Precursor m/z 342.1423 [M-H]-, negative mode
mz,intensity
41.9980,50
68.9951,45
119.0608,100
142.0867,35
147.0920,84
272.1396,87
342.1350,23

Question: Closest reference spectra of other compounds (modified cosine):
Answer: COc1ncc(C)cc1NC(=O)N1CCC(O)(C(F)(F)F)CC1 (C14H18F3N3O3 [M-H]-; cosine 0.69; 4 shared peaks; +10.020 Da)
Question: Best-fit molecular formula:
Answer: C16H20F3N3O2
Question: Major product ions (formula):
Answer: 272.1396 C15H18N3O2-, 147.0920 C9H11N2-, 119.0608 C7H7N2-, 68.9951 CF3-, 41.9980 CNO-
Question: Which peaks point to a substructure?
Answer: 41.9980 = cyanate
Question: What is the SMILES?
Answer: O=C(Nc1ccc(C2CCC2)cn1)N1CCC(O)(C(F)(F)F)CC1
Question: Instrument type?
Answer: Orbitrap ID-X
Question: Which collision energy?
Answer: NCE 20/30/60 merged
